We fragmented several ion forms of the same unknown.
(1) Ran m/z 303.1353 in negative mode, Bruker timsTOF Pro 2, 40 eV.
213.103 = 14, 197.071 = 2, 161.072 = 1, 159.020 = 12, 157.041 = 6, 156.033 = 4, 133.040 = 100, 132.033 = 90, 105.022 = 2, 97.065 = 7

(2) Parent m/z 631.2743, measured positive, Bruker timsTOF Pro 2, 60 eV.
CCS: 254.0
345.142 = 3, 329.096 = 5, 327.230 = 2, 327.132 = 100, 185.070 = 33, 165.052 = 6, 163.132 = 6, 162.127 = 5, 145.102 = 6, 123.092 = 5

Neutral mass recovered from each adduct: 304.1426 from 303.1353 as [M-H]-, 304.1425 from 631.2743 as [2M+Na]+.
FORMULA	C16H20N2O4
FRAGMENTS	from the [2M+Na]+ precursor, 327.132 C16H20N2NaO4+, 185.070 C9H10N2NaO+, 165.052 C7H10NaO3+
SMILES	CCOc1ccc(C#N)cc1NC(=O)CC(C)(C)CC(=O)O
